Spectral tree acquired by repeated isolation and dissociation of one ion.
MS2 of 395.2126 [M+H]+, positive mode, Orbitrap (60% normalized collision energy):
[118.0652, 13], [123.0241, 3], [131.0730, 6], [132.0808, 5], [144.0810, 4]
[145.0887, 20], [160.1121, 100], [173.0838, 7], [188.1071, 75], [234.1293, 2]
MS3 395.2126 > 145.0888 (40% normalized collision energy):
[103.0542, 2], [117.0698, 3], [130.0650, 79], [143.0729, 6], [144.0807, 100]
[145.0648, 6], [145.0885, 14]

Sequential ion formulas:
C24H28FN2O2+ -(C14H17FNO2)-> C10H11N+
- Candidate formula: C24H27FN2O2
- What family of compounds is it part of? Carbonyl compounds
- Can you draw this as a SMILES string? c12ccccc1N(CCN1CCC(C(=O)c3ccc(F)cc3)CC1)C(=O)C2(C)C
